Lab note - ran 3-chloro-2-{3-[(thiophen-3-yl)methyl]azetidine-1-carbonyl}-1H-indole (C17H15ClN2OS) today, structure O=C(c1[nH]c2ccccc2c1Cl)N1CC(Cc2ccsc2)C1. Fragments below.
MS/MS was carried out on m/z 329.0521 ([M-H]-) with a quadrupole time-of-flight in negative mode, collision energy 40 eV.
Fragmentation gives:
strong (>30%): 150.0117 [C8H5ClN-] 169.0408 [C10H5N2O-] 205.0175 [C10H6ClN2O-]
medium (5-30%): 141.0457 [C9H5N2-] 149.0045 329.0526 [C17H14ClN2OS-]
CCS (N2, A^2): 182.2
